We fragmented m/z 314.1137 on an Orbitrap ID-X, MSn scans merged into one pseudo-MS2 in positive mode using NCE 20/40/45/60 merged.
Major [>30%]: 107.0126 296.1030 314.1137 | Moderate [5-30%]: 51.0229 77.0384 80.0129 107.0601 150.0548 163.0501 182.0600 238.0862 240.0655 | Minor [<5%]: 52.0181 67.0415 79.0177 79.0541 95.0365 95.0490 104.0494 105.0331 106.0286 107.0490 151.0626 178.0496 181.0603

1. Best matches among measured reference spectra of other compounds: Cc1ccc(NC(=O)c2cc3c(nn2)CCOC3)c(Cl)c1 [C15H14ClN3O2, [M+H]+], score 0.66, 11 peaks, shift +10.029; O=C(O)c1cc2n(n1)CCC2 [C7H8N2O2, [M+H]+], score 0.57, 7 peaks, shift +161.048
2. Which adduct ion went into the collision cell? [M+H]+
3. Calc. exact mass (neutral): 313.1063
4. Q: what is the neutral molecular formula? C16H15N3O4
5. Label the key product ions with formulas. 296.1030 C16H14N3O3+, 163.0501 C8H7N2O2+, 150.0548 C8H8NO2+, 107.0126 C6H3O2+, 77.0384 C6H5+
6. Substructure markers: 77.0384 = phenyl
7. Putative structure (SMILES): O=C(Nc1ccc2c(c1)OCCO2)c1cc2c(nn1)CCOC2
8. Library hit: N-(2,3-dihydro-1,4-benzodioxin-6-yl)-5H,7H,8H-pyrano[4,3-c]pyridazine-3-carboxamide
